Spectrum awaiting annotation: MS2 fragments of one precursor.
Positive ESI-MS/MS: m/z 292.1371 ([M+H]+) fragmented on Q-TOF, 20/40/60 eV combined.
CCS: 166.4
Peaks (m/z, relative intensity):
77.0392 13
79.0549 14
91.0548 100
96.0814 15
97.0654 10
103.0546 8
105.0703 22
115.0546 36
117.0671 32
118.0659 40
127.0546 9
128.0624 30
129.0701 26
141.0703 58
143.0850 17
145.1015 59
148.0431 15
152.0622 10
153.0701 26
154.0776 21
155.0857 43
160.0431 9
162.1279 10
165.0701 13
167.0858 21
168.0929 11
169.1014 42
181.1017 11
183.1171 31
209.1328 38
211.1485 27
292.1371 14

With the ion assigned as [M+H]+, the free molecule has mass 292.1371 - 1.0073 = 291.1298.
Q: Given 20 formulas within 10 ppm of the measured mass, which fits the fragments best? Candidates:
C14H15F2N5 +0.9 ppm, 92%
C16H21NO2S +1.8 ppm, 95%
C16H18FNO3 +9.5 ppm, 92%
We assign C16H21NO2S, which fits the MS/MS peaks best (+1.8 ppm; RDBE = 7).
Going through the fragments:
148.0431 C5H10NO2S+, loss of C11H12
145.1015 C11H13+, loss of C5H9NO2S
143.0850 C11H11+, loss of C5H11NO2S
141.0703 C11H9+, loss of C5H13NO2S
129.0701 C10H9+, loss of C6H13NO2S
128.0624 C10H8+, loss of C6H14NO2S
118.0659 C8H8N+, loss of C8H14O2S
115.0546 C9H7+, loss of C7H15NO2S
91.0548 C7H7+, loss of C9H15NO2S; benzyl/tropylium
Observed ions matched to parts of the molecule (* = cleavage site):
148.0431 *C1N(S(*)(=O)=O)CC1(C)C
145.1015 *CC(C)(C)C(*)c1ccccc1
143.0850 *CC(C)(C)C(*)c1ccccc1
129.0701 *C(c1ccccc1)C(*)(C)C
Solution: 3,3-dimethyl-1-(pent-4-yne-1-sulfonyl)-2-phenylazetidine (C16H21NO2S), SMILES C#CCCCS(=O)(=O)N1CC(C)(C)C1c1ccccc1.
